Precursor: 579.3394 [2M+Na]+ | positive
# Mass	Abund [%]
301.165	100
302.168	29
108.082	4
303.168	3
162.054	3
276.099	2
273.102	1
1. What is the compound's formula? C14H22N4O2
2. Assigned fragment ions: 108.082 C7H10N+
3. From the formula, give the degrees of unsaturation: 6
4. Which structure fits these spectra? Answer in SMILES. C1CCC(N(C)C(=O)N2CCC(c3nc(C)no3)C2)C1
5. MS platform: Bruker timsTOF Pro 2
6. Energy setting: 60 eV
7. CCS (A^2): 231.7
